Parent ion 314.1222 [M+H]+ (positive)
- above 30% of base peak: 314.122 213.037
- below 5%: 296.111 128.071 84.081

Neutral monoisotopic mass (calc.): 313.1136. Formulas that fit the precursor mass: C15H18ClF2N3 (-2.6 ppm), C18H19NO2S (+4.1 ppm), C13H19F4NOS (+8.2 ppm); 37 CHNOPSFCl formulas within 10 ppm. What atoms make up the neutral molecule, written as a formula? C18H19NO2S. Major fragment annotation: 296.111 C18H18NOS+, 213.037 C13H9OS+. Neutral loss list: H2O (water) to 296.111. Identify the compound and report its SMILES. O=C(c1cc2c(s1)-c1ccccc1CC2)N1CCC(O)CC1. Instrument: Bruker timsTOF Pro 2. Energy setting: 20 eV.
